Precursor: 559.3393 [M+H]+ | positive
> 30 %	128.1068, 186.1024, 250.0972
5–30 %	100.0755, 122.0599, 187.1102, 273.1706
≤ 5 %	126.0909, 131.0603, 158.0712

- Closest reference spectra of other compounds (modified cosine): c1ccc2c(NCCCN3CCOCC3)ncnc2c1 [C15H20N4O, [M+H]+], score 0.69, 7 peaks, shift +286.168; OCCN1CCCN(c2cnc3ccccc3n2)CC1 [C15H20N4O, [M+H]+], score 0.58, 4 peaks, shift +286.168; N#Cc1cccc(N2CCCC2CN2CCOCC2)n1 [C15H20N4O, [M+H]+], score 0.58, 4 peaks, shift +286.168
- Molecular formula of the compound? C32H42N6O3
- Major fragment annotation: 250.0972 C15H12N3O+, 128.1068 C7H14NO+, 100.0755 C5H10NO+
- Motif-indicating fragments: 100.0755 = methylene-morpholinium
- Compound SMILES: Cc1ccc(CCCO)c(NCc2ccc3nc(NCCCN4CCOCC4)n(Cc4nc(C)ccc4O)c3c2)c1
- Instrument: Orbitrap ID-X
- Which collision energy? NCE 60
